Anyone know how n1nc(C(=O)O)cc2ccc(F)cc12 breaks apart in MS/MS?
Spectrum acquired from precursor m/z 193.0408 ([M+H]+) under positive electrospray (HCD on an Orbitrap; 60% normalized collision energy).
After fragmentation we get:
75.0226	47
76.0179	22
77.0019	319
89.0383	205
93.0133	72
96.0241	70
98.0148	55
99.0226	999
100.0179	61
109.0445	238	C7H6F+
114.0347	429
119.0289	530
120.0242	32
137.0395	188
138.0348	37
147.0350	916	C8H4FN2+
165.0457	26	C8H6FN2O+
